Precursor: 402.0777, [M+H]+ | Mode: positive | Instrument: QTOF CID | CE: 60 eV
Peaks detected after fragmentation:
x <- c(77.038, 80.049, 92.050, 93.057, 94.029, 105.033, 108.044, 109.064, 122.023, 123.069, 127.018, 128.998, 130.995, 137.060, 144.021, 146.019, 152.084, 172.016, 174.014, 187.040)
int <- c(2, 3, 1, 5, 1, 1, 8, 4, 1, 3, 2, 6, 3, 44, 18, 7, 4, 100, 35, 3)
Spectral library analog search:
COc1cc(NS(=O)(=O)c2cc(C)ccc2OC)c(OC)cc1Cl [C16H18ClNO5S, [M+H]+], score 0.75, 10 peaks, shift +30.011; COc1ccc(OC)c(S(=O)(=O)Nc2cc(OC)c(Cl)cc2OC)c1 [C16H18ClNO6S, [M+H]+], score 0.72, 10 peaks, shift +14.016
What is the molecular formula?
C17H20ClNO6S
Precursor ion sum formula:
C17H21ClNO6S+
Can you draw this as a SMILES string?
COc1cc(S(=O)(=O)Nc2cc(OC)c(Cl)cc2OC)c(OC)cc1C
